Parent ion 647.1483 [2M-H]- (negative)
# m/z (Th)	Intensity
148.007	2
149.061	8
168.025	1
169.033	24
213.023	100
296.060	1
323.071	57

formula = C14H16N2O5S
rdbe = 8
smiles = CCc1oncc1NS(=O)(=O)c1cc(C)c(C)c(C(=O)O)c1
instrument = Bruker timsTOF Pro 2
collision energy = stepped 20/40/60 eV
ccs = 247.8
